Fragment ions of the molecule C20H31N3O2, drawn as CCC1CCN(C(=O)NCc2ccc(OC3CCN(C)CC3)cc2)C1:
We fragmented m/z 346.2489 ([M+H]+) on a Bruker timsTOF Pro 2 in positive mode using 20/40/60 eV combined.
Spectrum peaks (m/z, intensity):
346.2505; 100 "C20H32N3O2+"
98.0973; 46 "C6H12N+"
247.1451; 43 "C14H19N2O2+"
192.1392; 15 "C12H18NO+"
126.0923; 8 "C7H12NO+"
Collision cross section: 201.8
